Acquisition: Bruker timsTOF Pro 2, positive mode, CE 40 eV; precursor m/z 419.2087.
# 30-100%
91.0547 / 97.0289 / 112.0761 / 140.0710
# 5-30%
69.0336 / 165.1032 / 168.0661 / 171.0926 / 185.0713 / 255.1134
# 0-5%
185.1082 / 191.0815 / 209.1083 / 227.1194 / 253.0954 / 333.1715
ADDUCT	[M+H]+
NEUTRAL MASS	418.2005
FORMULA	C24H26N4O3
FRAGMENTS	112.0761 C6H10NO+; 97.0289 C5H5O2+; 91.0547 C7H7+
GROUPS	amide; benzene ring; pyrazole
SMILES	CN(CC(=O)Nc1ccccc1)C(=O)C1CCOC1c1cnn(Cc2ccccc2)c1
